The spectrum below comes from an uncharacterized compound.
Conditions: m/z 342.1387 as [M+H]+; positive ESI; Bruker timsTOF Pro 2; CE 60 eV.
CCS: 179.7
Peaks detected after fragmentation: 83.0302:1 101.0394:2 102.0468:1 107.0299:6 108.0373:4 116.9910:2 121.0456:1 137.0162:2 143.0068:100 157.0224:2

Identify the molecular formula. C16H21ClFN3O2. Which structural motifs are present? methoxy, secondary amine, benzene ring, aryl fluoride, aryl chloride. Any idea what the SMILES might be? C(C)(C)C(NCc1noc(CCOC)n1)c1ccc(Cl)cc1F.
